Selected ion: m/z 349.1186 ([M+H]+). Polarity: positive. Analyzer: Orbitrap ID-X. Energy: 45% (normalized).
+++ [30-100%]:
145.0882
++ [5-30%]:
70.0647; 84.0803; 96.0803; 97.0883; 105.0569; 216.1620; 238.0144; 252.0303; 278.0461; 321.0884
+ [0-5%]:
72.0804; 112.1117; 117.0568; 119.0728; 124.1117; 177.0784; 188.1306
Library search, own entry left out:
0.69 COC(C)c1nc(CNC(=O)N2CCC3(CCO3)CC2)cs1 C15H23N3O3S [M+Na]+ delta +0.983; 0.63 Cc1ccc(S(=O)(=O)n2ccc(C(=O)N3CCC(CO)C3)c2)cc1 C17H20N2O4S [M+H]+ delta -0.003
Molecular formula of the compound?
C15H19F3N2O2S
Inferred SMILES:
O=S(=O)(c1ccc(N2CCC(N3CCCC3)C2)cc1)C(F)(F)F
